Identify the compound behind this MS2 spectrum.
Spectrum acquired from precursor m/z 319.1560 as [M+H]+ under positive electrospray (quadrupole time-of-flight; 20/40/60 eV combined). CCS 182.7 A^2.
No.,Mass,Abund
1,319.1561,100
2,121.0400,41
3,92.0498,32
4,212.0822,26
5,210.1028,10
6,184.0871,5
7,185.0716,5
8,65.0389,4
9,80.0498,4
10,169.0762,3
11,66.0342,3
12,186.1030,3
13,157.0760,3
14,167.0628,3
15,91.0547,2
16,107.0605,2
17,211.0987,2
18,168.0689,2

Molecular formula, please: C19H18N4O. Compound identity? N-(4-methylphenyl)-6-{[(pyridin-2-yl)methyl]amino}pyridine-3-carboxamide. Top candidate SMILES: Cc1ccc(NC(=O)c2ccc(NCc3ccccn3)nc2)cc1.
